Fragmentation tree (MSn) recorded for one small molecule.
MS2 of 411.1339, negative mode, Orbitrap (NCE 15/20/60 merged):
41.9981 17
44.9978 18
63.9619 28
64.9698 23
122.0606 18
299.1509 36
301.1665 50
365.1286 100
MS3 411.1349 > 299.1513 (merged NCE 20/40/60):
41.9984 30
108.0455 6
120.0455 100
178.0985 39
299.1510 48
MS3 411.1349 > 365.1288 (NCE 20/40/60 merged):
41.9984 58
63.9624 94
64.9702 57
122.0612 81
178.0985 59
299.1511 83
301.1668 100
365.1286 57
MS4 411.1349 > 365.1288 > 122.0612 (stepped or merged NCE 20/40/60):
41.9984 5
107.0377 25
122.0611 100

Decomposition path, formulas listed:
C17H23N4O6S- -(CH4O4S)-> C16H19N4O2-
C17H23N4O6S- -(CH2O2)-> C16H21N4O4S- -(C9H13N3O3S)-> C7H8NO-
What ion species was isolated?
[M+HCOO]-
Determine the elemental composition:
C16H22N4O4S
Any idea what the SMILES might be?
CC(C)Nc1ccc(C(=O)N2CC3(C2)C(C(N)=O)CCS3(=O)=O)cn1
